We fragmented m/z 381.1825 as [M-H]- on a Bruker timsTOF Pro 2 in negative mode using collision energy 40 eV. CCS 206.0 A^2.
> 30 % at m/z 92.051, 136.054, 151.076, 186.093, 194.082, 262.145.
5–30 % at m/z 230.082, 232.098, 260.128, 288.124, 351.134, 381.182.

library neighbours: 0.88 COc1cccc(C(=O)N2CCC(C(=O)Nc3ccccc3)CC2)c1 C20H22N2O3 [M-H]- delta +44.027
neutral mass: 382.1893
formula: C22H26N2O4
smiles: COc1cc(C(=O)N2CCC(C(=O)Nc3ccccc3)CC2)cc(OC)c1C
name: 1-(3,5-dimethoxy-4-methylbenzoyl)-N-phenylpiperidine-4-carboxamide
